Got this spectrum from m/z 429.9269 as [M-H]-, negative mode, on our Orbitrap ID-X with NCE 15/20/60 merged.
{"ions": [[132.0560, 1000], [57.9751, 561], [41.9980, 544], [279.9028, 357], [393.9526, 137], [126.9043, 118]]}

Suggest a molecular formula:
C14H11ClIN3OS
Enter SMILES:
Cc1ccnc(NC(=S)NC(=O)c2cc(I)ccc2Cl)c1
